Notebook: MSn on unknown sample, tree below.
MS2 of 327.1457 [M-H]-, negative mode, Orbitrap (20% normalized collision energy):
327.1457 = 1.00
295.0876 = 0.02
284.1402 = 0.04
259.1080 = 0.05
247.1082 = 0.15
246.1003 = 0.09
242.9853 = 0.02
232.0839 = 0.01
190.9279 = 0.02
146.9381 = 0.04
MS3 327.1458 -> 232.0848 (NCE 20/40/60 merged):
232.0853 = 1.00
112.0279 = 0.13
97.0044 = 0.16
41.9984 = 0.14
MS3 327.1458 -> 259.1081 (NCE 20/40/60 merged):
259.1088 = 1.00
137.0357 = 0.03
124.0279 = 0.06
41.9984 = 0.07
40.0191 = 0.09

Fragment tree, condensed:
C17H19N4O3- -(C5H7N2)-> C12H12N2O3-
C17H19N4O3- -(C3H4N2)-> C14H15N2O3-
What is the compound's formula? C17H20N4O3. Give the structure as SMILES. c1c(CCCN2C(=O)NC(Cc3cnc[nH]3)C2=O)cccc1OC.
